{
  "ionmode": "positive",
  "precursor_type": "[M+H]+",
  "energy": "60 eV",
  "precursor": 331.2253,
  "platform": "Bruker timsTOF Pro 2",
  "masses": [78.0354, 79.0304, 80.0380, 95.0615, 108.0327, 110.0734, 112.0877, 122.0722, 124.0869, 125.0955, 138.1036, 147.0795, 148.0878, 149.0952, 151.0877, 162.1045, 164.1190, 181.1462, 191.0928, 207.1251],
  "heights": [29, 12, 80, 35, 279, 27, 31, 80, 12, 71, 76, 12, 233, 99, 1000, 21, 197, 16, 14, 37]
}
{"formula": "C17H26N6O", "smiles": "CC(C)Cc1cc(C(=O)NC2CCc3nnc(C(C)C)n3C2)[nH]n1"}
